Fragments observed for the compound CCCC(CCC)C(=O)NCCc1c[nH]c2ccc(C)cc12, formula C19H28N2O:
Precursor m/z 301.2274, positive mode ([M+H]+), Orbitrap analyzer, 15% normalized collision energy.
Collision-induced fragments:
57.0699 18 [C4H9+] | 99.1166 5 [C7H15+] | 158.0962 100 [C11H12N+] | 175.1228 40 [C11H15N2+] | 284.2006 7 [C19H26NO+] | 301.2271 39 [C19H29N2O+]
